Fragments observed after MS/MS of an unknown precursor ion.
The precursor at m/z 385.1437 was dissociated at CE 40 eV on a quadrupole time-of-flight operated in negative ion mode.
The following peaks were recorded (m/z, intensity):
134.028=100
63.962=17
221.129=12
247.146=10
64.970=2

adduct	[M+HCOO]-
neutral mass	340.1457
precursor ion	C17H25N2O6S-
fragments	247.146 C14H19N2O2-, 221.129 C12H17N2O2-, 134.028 C4H8NO2S-, 63.962 O2S-
formula	C16H24N2O4S
rdbe	6
groups	sulfone, methoxy, urea, benzene ring
smiles	COc1ccc(CC(C)CNC(=O)N2CCS(=O)(=O)CC2)cc1
